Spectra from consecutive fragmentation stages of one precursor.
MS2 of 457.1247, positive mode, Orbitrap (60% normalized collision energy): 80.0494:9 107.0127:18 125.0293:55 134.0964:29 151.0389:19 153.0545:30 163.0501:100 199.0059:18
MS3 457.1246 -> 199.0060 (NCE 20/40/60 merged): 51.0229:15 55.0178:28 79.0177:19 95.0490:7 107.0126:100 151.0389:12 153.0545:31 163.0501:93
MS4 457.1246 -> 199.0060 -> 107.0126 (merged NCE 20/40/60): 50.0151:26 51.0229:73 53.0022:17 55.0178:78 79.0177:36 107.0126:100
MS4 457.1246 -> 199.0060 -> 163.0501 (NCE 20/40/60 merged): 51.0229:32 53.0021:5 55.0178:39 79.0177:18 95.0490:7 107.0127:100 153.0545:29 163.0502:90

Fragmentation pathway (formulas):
C23H25N2O4S2+ -(C15H18N2S)-> C8H7O4S+ -(C2H4O2S)-> C6H3O2+
{"adduct": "[M+H]+", "formula": "C23H24N2O4S2", "smiles": "c1cc2c(cc1S(=O)(=O)NCC(c1ccsc1)N1CCc3ccccc3C1)OCCO2"}
